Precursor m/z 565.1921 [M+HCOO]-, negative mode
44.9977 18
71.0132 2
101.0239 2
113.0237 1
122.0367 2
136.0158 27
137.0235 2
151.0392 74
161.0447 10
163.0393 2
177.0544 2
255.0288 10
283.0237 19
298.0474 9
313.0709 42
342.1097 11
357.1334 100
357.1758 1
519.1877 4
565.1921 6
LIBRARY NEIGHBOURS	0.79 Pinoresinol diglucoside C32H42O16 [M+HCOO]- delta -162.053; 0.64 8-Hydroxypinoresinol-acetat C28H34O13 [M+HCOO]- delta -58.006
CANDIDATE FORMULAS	C14H32F4N6O8S (+0.1 ppm), C26H32O11 (-1.1 ppm), C28H32ClF3N2S (+2.3 ppm), C24H31F3O9 (+3.6 ppm), C20H30F2N6O6S (+4.5 ppm); 208 CHNOPSFCl formulas within 5 ppm
FORMULA	C26H32O11
PRECURSOR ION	C27H33O13-
FRAGMENTS	519.1877 C26H31O11-; 357.1334 C20H21O6-; 342.1097 C19H18O6-; 161.0447 C6H9O5-; 151.0392 C8H7O3-; 136.0158 C7H4O3-; 44.9977 CHO2-
GROUPS	phenol; alcohol; methoxy; glycoside; benzene ring
SMILES	COc1cc(C2OCC3C(c4ccc(OC5OC(CO)C(O)C(O)C5O)c(OC)c4)OCC23)ccc1O
NAME	Epipinoresinol-4'-O-|A-D-glucoside
INSTRUMENT	Orbitrap ID-X
COLLISION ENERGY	stepped or merged NCE 15/20/30/60
